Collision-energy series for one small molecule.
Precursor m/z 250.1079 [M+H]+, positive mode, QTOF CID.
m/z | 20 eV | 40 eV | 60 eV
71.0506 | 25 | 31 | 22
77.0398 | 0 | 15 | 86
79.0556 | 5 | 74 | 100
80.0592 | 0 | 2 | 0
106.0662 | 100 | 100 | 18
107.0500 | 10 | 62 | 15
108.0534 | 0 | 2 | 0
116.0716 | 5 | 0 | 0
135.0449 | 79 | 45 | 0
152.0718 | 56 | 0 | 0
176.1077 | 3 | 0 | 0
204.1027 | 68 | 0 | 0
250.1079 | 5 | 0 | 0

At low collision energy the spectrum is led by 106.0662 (C7H8N+); at high energy, 79.0556 (C6H7+) takes over.
Which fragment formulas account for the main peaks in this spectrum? 204.1027 C12H14NO2+; 152.0718 C8H10NO2+; 135.0449 C8H7O2+; 107.0500 C7H7O+; 106.0662 C7H8N+; 79.0556 C6H7+; 77.0398 C6H5+; 71.0506 C4H7O+. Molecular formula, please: C13H15NO4. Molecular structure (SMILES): O=C(NC(C(=O)O)c1ccccc1)C1CCCO1.
